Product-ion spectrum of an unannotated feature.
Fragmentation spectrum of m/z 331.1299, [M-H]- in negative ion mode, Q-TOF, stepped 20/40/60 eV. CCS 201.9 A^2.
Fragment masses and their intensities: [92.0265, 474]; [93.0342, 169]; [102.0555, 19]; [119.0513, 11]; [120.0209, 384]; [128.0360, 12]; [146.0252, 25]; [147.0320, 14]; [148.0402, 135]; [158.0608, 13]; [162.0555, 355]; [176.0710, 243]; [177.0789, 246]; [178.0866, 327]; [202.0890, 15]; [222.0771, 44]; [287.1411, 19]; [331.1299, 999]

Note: [M-H]- assumed; M = 331.1299 + 1.0073 = 332.1372 Da.
At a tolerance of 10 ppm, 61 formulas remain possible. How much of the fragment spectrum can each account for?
C17H20N2O5 -0.1 ppm, 100%
C10H20N8O3S -2.2 ppm, 100%
C11H21N6O4P +3.0 ppm, 100%
Tie-break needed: C17H20N2O5 = C10H20N8O3S on fragment coverage. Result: C17H20N2O5 (-0.1 ppm, RDBE 9).
Given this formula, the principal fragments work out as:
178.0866 C10H12NO2-, loss of C7H7NO3
176.0710 C10H10NO2-, loss of C7H9NO3
162.0555 C9H8NO2-, loss of C8H11NO3
120.0209 C7H4O2-, loss of C10H15N2O3
92.0265 C6H4O-, loss of C11H15N2O4
Annotation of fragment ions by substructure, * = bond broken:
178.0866 *Oc1ccc(C(=O)NC(*)CC)cc1
176.0710 *Oc1ccc(C(=O)NC(*)CC)cc1
120.0209 *Oc1ccc(C(*)=O)cc1
92.0265 *Oc1ccc(*)cc1
Taken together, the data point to 2-({4-[(3,5-dimethyl-1,2-oxazol-4-yl)methoxy]phenyl}formamido)butanoic acid (C17H20N2O5; c1cc(C(=O)NC(CC)C(=O)O)ccc1OCc1c(C)noc1C).
